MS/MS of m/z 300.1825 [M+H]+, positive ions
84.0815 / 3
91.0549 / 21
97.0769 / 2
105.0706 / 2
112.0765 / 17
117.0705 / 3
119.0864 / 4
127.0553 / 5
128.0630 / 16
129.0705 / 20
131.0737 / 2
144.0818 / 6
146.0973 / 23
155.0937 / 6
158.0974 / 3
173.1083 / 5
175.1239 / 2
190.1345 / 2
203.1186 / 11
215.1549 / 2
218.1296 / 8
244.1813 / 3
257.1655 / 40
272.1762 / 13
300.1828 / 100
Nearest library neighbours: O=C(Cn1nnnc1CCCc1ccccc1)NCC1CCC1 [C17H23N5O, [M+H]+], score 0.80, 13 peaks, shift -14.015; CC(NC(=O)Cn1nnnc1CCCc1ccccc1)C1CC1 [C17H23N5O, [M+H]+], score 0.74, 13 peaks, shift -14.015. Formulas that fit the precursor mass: C13H22FN5O2 (-1.8 ppm), C16H21N5O (+2.0 ppm), C11H21F4N5 (+6.4 ppm), C12H27ClFN3O2 (-7.9 ppm); 17 CHNOPSFCl formulas within 10 ppm. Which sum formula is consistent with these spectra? C16H21N5O. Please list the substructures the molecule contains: amide; benzene ring. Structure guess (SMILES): O=C(Cn1nnnc1CCCc1ccccc1)NCC1CC1. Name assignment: N-(cyclopropylmethyl)-2-[5-(3-phenylpropyl)-1H-1,2,3,4-tetrazol-1-yl]acetamide. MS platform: Bruker timsTOF Pro 2. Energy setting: 20/40/60 eV combined. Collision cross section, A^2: 173.9.
